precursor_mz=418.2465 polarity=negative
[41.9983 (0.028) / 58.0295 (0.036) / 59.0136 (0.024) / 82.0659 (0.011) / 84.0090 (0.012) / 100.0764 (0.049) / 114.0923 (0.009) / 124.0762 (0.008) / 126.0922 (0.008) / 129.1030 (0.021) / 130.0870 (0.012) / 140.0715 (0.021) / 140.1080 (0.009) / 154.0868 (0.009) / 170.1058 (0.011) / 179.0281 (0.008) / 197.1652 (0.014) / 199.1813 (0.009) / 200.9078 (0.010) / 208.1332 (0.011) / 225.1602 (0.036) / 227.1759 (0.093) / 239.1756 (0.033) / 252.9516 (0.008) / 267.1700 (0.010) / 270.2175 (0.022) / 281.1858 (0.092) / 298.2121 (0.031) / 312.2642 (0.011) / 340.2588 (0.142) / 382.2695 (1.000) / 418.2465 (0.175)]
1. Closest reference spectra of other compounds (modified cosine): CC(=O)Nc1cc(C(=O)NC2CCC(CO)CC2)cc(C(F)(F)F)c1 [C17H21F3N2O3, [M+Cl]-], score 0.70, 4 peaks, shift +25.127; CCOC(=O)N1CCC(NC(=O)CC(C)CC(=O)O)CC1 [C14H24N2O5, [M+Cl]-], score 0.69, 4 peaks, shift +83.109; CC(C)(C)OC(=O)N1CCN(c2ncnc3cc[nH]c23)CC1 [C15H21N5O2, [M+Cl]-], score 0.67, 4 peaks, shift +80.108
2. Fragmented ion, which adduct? [M+Cl]-
3. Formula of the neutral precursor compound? C20H37N3O4
4. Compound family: Amino acids, peptides, and analogues
5. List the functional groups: amide; aldehyde
6. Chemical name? Calpain inhibitor I
7. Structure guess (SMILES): C(=O)(NC(C=O)CCCC)C(CC(C)C)NC(=O)C(CC(C)C)NC(C)=O
8. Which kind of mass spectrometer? Orbitrap ID-X, MSn scans merged into one pseudo-MS2
9. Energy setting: NCE 20/30/40/60 merged
